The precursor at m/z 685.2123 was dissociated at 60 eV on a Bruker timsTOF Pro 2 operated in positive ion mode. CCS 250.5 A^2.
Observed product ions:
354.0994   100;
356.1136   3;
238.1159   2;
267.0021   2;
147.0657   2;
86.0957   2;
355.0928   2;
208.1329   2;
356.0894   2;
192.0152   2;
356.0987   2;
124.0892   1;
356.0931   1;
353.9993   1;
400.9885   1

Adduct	[2M+Na]+
Formula	C15H17N5O2S
Groups	amide, furan, thiazole
Smiles	Cc1nc(-c2cc(C(=O)NCc3nnc(C(C)C)[nH]3)co2)cs1
